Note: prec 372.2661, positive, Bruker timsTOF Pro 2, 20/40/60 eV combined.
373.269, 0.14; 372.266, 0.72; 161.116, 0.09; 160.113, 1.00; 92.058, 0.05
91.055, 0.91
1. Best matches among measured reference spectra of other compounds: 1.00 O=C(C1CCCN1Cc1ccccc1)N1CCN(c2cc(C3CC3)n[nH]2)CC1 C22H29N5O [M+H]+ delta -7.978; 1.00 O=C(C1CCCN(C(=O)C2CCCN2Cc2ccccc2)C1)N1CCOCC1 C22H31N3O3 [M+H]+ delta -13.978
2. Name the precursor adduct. [M+H]+
3. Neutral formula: C22H33N3O2
4. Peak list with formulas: 160.113 C11H14N+; 91.055 C7H7+
5. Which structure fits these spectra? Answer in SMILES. O=C(C1CCCN1Cc1ccccc1)N1CCN(CC2CCOCC2)CC1
6. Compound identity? 1-(1-benzylpyrrolidine-2-carbonyl)-4-[(oxan-4-yl)methyl]piperazine
